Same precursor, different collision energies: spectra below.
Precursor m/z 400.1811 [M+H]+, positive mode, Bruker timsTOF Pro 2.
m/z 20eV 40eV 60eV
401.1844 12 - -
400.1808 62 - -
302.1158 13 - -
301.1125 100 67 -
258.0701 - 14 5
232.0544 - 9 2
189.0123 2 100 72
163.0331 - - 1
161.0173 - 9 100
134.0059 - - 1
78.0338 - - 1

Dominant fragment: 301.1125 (C15H17N4OS+) at low energy, 161.0173 (C8H5N2S+) at high energy.
Fragments: 301.1125 C15H17N4OS+; 258.0701 C13H12N3OS+; 189.0123 C9H5N2OS+; 161.0173 C8H5N2S+
Formula: C20H25N5O2S
Name: 2-{4-[2-(pyridin-2-yl)-1,3-thiazole-5-carbonyl]piperazin-1-yl}-1-(pyrrolidin-1-yl)propan-1-one
Smiles: CC(C(=O)N1CCCC1)N1CCN(C(=O)c2cnc(-c3ccccn3)s2)CC1
